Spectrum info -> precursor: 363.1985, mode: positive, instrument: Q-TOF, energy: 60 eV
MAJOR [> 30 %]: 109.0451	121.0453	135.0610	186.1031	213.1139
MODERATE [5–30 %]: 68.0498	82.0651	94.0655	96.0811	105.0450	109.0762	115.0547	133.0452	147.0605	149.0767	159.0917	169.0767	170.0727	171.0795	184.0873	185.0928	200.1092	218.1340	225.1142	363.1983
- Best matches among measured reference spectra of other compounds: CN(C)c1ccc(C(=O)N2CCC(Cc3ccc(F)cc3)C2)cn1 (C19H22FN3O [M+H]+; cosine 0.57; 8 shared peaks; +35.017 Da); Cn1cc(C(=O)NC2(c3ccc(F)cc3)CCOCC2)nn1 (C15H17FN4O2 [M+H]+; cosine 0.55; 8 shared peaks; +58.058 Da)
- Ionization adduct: [M+H]+
- Formula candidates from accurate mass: C15H29F3O6 (-1.1 ppm), C22H23FN4 (+1.5 ppm), C9H28ClFN10S (+5.7 ppm), C14H24F2N6O3 (+9.5 ppm); 50 CHNOPSFCl formulas within 10 ppm
- Which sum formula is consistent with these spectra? C22H23FN4
- Major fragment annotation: 213.1139 C12H13N4+, 186.1031 C11H12N3+, 109.0451 C7H6F+
- Translate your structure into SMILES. c1ccncc1-c1nc(C)c(C)c(N2CCC(c3ccc(F)cc3)CC2)n1
